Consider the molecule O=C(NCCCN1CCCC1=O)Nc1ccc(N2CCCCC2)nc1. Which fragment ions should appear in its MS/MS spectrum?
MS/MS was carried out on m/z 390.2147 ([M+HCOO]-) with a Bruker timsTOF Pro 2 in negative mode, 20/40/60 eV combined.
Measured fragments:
**++ (5-30%)** 133.065 107.049 [C7H7O-]
**+++ (above 30% of base peak)** 176.120 [C10H14N3-] 344.210 [C18H26N5O2-]
